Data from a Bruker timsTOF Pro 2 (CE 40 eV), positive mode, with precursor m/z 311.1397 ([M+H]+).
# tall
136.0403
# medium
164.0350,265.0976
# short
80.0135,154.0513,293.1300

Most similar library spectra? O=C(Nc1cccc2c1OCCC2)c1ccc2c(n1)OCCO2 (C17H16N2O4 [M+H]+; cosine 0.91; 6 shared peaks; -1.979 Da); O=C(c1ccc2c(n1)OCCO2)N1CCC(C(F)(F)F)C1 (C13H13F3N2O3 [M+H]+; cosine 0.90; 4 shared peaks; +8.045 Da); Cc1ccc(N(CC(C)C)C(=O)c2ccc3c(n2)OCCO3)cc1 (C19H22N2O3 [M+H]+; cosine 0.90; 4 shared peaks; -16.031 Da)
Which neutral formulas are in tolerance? C18H18N2O3 (+2.2 ppm), C6H18F4N8S (+4.2 ppm), C9H23N6O2PS (-5.3 ppm), C18H18F4 (-6.6 ppm), C13H24F2N2S2 (-8.0 ppm); 39 CHNOPSFCl formulas within 10 ppm
Predicted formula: C18H18N2O3
Looking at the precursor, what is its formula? C18H19N2O3+
Tentative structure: O=C(Nc1ccc(C2CCC2)cc1)c1ccc2c(n1)OCCO2
